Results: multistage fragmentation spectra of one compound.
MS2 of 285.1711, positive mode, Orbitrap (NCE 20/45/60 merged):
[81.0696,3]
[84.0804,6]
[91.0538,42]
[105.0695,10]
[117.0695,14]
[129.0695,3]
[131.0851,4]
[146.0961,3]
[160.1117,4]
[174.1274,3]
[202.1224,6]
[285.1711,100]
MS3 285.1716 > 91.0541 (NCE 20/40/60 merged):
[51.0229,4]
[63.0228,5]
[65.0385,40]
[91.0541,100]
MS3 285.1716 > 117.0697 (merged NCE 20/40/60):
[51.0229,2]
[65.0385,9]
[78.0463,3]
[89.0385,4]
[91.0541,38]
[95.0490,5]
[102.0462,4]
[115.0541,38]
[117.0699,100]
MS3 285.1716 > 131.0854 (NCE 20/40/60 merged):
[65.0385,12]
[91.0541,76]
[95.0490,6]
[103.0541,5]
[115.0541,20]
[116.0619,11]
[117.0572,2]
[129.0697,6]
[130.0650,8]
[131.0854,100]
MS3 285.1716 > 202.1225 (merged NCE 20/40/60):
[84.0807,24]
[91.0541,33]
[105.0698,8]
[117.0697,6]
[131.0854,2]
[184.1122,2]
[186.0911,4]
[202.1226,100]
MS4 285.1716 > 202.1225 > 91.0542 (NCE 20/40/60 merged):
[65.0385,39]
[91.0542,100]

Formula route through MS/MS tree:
C16H21N4O+ -(C9H14N4O)-> C7H7+
C16H21N4O+ -(C7H12N4O)-> C9H9+
C16H21N4O+ -(C6H10N4O)-> C10H11+
C16H21N4O+ -(C3H5N3)-> C13H16NO+ -(C6H9NO)-> C7H7+
{"adduct": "[M+H]+", "formula": "C16H20N4O", "smiles": "Cn1nncc1C(=O)N1CCCC(C)(c2ccccc2)C1"}
